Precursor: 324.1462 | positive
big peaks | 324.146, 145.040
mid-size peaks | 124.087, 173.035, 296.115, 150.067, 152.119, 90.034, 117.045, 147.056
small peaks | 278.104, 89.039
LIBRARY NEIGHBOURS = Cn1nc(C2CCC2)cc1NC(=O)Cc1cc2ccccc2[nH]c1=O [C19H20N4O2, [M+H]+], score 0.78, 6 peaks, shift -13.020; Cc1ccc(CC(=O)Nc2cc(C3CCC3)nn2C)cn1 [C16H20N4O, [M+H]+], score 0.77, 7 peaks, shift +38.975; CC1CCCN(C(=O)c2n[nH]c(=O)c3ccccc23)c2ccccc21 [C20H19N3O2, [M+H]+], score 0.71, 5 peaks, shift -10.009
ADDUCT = [M+H]+
FORMULA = C17H17N5O2
PRECURSOR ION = C17H18N5O2+
FRAGMENTS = 296.115 C15H14N5O2+; 173.035 C9H5N2O2+; 152.119 C8H14N3+; 150.067 C7H8N3O+; 145.040 C8H5N2O+; 124.087 C6H10N3+; 117.045 C7H5N2+; 90.034 C6H4N+
SMILES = Cn1nc(C2CCC2)cc1NC(=O)c1n[nH]c2ccccc2c1=O
INSTRUMENT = Bruker timsTOF Pro 2
COLLISION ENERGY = stepped 20/40/60 eV
CCS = 181.4
